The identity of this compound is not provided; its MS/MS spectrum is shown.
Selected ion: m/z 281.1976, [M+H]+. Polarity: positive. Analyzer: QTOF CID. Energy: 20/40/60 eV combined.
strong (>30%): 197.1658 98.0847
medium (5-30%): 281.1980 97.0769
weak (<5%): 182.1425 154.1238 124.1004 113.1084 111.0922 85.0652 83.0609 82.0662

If [M+H]+ is correct, the neutral compound is 281.1976 - 1.0073 = 280.1903 Da.
My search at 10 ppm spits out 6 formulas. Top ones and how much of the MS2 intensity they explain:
C14H24N4O2 +1.4 ppm, 100%
C11H25FN4O3 -2.7 ppm, 25%
C12H29N2O3P -4.5 ppm, 25%
Fragment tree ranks C14H24N4O2 first (+1.4 ppm, RDBE 5).
The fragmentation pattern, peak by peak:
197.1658 C11H21N2O+, loss of C3H4N2O
182.1425 C10H18N2O+, loss of C4H7N2O
113.1084 C6H13N2+, loss of C8H12N2O2
98.0847 C5H10N2+, loss of C9H15N2O2
97.0769 C5H9N2+, loss of C9H16N2O2
83.0609 C4H7N2+, loss of C10H18N2O2
Fragment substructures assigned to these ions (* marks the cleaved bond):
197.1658 *C1CN(CC2CCCCO2)CCN1C
182.1425 *C1CN(CC2CCCCO2)CCN1*
113.1084 *CN1CCN(C)C(*)C1
98.0847 *C1CN(*)CCN1C
Solution: 1-methyl-2-(3-methyl-1,2,4-oxadiazol-5-yl)-4-[(oxan-2-yl)methyl]piperazine (C14H24N4O2), SMILES C1CCC(CN2CCN(C)C(c3nc(C)no3)C2)OC1.
